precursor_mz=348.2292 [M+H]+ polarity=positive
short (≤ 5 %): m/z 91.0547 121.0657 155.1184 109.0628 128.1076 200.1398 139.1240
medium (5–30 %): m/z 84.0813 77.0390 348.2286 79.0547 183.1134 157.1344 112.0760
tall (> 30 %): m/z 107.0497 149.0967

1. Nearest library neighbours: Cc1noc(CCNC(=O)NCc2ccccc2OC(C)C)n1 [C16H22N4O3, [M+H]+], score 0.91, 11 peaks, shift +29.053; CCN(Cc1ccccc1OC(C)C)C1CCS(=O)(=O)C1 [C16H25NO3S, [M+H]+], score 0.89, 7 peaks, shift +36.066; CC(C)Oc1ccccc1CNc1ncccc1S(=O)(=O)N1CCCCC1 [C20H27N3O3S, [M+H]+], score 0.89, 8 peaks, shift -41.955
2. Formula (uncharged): C19H29N3O3
3. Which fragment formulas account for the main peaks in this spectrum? 183.1134 C9H15N2O2+, 157.1344 C8H17N2O+, 149.0967 C10H13O+, 112.0760 C6H10NO+, 107.0497 C7H7O+, 84.0813 C5H10N+, 79.0547 C6H7+, 77.0390 C6H5+
4. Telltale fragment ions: 91.0547 = benzyl/tropylium, 84.0813 = tetrahydropyridinium (piperidine type), 77.0390 = phenyl
5. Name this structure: N3-ethyl-N1-{[2-(propan-2-yloxy)phenyl]methyl}piperidine-1,3-dicarboxamide
6. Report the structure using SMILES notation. CCNC(=O)C1CCCN(C(=O)NCc2ccccc2OC(C)C)C1
7. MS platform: Bruker timsTOF Pro 2
8. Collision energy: stepped 20/40/60 eV
9. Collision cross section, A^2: 184.4
